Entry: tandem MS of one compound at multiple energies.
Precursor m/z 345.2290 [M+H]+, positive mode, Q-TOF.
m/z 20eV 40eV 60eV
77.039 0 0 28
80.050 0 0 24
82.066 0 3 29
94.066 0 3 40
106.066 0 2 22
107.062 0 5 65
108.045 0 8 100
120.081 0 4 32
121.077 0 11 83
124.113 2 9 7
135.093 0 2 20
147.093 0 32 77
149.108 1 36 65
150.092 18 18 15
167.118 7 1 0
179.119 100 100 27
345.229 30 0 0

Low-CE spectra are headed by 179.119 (C10H15N2O+); high-CE spectra are headed by 108.045 (C6H6NO+).
- Fragmentation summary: 179.119 C10H15N2O+; 150.092 C9H12NO+; 149.108 C9H13N2+; 147.093 C9H11N2+; 135.093 C8H11N2+; 121.077 C7H9N2+; 120.081 C8H10N+; 108.045 C6H6NO+
- MolecularFormula: C19H28N4O2
- Putative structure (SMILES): c1(C)c(C(=O)NC2CCCc3cnn(CCOC)c32)ccn1C(C)C
